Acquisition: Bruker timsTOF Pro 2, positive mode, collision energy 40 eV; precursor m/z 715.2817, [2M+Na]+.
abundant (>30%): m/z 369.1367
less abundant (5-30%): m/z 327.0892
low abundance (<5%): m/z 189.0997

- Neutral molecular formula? C17H22N4O2S
- What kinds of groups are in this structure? urea; pyridine; thiazole
- Structure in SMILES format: c1(OC(C)C)ncccc1CNC(=O)NC(c1nccs1)C1CC1
